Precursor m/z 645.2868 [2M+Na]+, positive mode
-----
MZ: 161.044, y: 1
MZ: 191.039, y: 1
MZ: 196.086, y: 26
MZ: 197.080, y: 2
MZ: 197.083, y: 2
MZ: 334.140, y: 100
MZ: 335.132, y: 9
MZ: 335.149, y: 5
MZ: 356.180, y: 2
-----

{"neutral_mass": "311.1495", "formula": "C15H17N7O", "groups": "urea, benzene ring, pyrazole", "smiles": "Cn1ncnc1CNC(=O)NCc1ccccc1-n1cccn1", "name": "3-[(1-methyl-1H-1,2,4-triazol-5-yl)methyl]-1-{[2-(1H-pyrazol-1-yl)phenyl]methyl}urea", "instrument": "Bruker timsTOF Pro 2", "collision_energy": "40 eV", "ccs": "250.3"}
